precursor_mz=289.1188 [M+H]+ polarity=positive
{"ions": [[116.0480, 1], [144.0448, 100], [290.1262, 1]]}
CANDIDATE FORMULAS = C15H16N2O4 (+1.8 ppm), C10H17ClN6O2 (+4.8 ppm), C12H20N2O4S (-9.9 ppm); 38 CHNOPSFCl formulas within 10 ppm
FORMULA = C15H16N2O4
SMILES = O=C(O)CC1COCCN1C(=O)c1cccc2[nH]ccc12
INSTRUMENT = Bruker timsTOF Pro 2
COLLISION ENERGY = 20 eV
